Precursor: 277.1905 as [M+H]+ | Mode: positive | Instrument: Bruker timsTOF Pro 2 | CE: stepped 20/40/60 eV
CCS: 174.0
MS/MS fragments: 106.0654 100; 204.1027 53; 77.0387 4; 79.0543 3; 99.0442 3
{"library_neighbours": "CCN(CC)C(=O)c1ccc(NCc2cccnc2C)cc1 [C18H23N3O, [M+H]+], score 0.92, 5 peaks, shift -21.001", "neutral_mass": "276.1838", "formula": "C16H24N2O2", "smiles": "CCN(CC)Cc1ccc(NC(=O)C2CCOC2)cc1"}
